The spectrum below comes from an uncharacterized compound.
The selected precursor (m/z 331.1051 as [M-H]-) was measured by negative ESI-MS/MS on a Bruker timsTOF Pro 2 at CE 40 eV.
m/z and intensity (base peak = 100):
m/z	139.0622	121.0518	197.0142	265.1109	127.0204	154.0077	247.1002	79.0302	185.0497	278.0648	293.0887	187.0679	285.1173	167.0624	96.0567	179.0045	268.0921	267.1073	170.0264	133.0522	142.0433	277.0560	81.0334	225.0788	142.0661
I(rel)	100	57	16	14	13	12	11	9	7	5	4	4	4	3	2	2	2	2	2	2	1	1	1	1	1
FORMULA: C13H18F2N4O2S
GROUPS: amide, thioether, pyrazole
SMILES: CSc1nn(C)c(NC(=O)C2CCCC(F)(F)C2)c1C(N)=O
